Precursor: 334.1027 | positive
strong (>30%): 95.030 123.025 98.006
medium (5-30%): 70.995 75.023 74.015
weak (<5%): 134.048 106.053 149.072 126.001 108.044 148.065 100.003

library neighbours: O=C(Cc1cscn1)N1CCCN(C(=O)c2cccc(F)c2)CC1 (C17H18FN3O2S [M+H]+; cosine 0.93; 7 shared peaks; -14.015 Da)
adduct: [M+H]+
neutral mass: 333.0947
formula: C16H16FN3O2S
rdbe: 10
groups: amide, benzene ring, piperazine, thiazole, aryl fluoride
name: 1-[4-(4-fluorobenzoyl)piperazin-1-yl]-2-(1,3-thiazol-4-yl)ethan-1-one
smiles: O=C(Cc1cscn1)N1CCN(C(=O)c2ccc(F)cc2)CC1
instrument: Bruker timsTOF Pro 2
collision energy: 60 eV
ccs: 169.9
